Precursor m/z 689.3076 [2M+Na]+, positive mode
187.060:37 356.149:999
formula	C19H19N5O
fragments	356.149 C19H19N5NaO+, 187.060 C7H8N4NaO+
smiles	O=C(NC1CCCn2ncnc21)N(c1ccccc1)c1ccccc1
instrument	Bruker timsTOF Pro 2
collision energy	stepped 20/40/60 eV
ccs	259.4
